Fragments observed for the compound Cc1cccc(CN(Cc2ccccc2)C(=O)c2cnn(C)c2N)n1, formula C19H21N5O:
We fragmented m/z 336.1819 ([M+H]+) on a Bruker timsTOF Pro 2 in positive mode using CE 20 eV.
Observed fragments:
124.0509 (30) C5H6N3O+
149.0713 (4) C8H9N2O+
188.1186 (6) C11H14N3+
213.1391 (100) C14H17N2+
214.0971 (4) C12H12N3O+
239.1178 (4) C15H15N2O+
336.1822 (34) C19H22N5O+
Ion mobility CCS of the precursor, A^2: 176.9
